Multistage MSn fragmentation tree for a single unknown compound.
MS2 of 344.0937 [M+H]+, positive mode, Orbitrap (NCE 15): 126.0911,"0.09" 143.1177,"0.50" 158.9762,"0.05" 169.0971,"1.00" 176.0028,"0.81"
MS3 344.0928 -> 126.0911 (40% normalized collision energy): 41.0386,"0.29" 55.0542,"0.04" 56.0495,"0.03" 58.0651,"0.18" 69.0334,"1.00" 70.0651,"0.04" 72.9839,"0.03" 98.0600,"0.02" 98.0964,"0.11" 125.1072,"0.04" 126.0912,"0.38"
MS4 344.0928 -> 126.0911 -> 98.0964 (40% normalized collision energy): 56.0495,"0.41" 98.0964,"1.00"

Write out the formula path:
C15H20Cl2N3O2+ -(C8H8Cl2N2O)-> C7H12NO+ -(CO)-> C6H12N+
Deduce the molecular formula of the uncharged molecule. C15H19Cl2N3O2
Predicted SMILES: CC(CN1CCCC1=O)NC(=O)NCc1cccc(Cl)c1Cl
